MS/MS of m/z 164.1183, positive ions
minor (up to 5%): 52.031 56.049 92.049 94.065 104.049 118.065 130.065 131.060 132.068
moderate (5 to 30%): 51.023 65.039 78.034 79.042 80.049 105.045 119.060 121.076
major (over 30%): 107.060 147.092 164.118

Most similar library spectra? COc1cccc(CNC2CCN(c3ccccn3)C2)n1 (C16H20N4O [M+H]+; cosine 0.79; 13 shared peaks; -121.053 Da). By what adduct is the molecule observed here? [M+H]+. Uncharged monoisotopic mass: 163.1109. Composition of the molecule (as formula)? C9H13N3. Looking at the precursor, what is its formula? C9H14N3+. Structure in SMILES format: n1cccc(N2CCC(N)C2)c1. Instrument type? Orbitrap ID-X, MSn scans merged into one pseudo-MS2. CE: merged NCE 20/40/45/60.
